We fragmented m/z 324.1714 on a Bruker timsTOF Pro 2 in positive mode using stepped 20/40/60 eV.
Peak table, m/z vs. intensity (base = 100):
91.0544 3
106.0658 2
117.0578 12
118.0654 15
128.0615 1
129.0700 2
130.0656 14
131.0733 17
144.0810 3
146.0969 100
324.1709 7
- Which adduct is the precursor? [M+H]+
- Monoisotopic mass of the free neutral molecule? 323.1634
- Best-matching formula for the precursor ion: C19H22N3O2+
- Write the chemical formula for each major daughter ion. 146.0969 C10H12N+, 131.0733 C9H9N+, 130.0656 C9H8N+, 118.0654 C8H8N+, 117.0578 C8H7N+
- Suggest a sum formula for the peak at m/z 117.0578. C8H7N+
- Lost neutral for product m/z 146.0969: C9H10N2O2
- Marker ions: 91.0544 = benzyl/tropylium
- What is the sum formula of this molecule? C19H21N3O2
- Total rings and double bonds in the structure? 11
- What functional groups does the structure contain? amide; aniline nitrogen; benzene ring
- Proposed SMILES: CNC(=O)c1cccc(NC(=O)CN2c3ccccc3CC2C)c1
